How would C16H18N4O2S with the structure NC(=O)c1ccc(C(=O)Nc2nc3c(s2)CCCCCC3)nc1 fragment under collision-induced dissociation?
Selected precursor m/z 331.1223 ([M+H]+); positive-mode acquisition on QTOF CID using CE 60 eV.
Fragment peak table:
mz = np.array([78.034, 79.054, 80.049, 91.054, 121.040, 123.056, 138.996, 209.075])
abundance = np.array([100, 18, 17, 12, 78, 18, 14, 49])
ion = ["C5H4N+", "", "C5H6N+", "", "C6H5N2O+", "C6H7N2O+", "C5H3N2OS+", "C10H13N2OS+"]
